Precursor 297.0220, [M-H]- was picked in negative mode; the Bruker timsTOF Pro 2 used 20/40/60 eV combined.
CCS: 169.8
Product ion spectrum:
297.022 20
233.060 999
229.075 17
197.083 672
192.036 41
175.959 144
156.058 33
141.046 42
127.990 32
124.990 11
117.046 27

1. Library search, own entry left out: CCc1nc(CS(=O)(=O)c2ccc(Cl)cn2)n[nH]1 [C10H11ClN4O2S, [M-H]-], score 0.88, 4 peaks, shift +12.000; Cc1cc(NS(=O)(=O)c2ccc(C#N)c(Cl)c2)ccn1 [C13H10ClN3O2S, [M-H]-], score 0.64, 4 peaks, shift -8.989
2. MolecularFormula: C11H11ClN4O2S
3. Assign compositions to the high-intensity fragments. 175.959 C5H3ClNO2S-
4. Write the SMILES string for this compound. O=S(=O)(Cc1nc(C2CC2)n[nH]1)c1ccc(Cl)cn1
